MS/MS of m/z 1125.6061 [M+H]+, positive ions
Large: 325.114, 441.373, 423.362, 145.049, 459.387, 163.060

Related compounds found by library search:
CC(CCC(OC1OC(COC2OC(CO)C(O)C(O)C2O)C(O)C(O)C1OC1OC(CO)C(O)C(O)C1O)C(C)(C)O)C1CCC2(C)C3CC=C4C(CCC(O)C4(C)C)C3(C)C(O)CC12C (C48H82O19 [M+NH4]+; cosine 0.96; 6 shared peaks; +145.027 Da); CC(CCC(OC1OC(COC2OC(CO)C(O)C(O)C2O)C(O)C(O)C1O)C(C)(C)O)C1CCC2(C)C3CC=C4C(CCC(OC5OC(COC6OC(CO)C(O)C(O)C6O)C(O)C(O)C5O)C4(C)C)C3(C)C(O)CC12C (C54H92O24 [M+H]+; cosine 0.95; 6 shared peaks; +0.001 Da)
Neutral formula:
C54H92O24
Which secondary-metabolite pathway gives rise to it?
Terpenoids; Triterpenoids; Cucurbitane triterpenoids
Connectivity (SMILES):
CC(CCC(OC1OC(CO)C(O)C(O)C1OC1OC(CO)C(O)C(O)C1O)C(C)(C)O)C1CCC2(C)C3CC=C4C(CCC(OC5OC(COC6OC(CO)C(O)C(O)C6O)C(O)C(O)C5O)C4(C)C)C3(C)C(O)CC12C
Can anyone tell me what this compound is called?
Mogroside IV
Organism(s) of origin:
Siraitia grosvenorii, Siraitia siamensis
Instrument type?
Orbitrap ID-X
CE:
NCE 15%
